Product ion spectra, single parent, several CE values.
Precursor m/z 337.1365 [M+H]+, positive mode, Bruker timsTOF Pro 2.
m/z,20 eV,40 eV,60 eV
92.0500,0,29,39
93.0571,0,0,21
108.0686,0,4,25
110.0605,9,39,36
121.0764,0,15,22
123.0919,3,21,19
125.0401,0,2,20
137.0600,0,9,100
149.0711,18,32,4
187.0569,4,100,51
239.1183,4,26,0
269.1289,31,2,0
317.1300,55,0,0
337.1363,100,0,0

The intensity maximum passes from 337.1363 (C17H19F2N2O3+) at low energy to 137.0600 (C8H9O2+) at high energy.
{"formula": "C17H18F2N2O3", "smiles": "COc1ccc(CC(=O)N(C)c2cccnc2C)cc1OC(F)F", "name": "2-[3-(difluoromethoxy)-4-methoxyphenyl]-N-methyl-N-(2-methylpyridin-3-yl)acetamide"}
